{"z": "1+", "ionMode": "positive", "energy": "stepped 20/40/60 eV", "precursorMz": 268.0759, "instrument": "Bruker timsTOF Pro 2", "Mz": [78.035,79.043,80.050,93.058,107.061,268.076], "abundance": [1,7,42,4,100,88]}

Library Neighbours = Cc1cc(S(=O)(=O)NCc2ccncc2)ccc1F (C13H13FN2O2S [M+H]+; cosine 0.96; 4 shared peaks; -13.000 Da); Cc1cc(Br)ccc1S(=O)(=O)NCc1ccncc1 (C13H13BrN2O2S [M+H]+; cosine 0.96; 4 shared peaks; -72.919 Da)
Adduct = [M+H]+
Neutral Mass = 267.0678
Candidate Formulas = C11H13N3O3S (+3.2 ppm), C8H12ClF2N5O (-4.6 ppm), C9H15FNO5P (+5.4 ppm), C5H13ClF3N5O2 (-8.8 ppm); 29 CHNOPSFCl formulas within 10 ppm
Formula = C11H13N3O3S
Name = 3,5-dimethyl-N-[(pyridin-4-yl)methyl]-1,2-oxazole-4-sulfonamide
Smiles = Cc1noc(C)c1S(=O)(=O)NCc1ccncc1
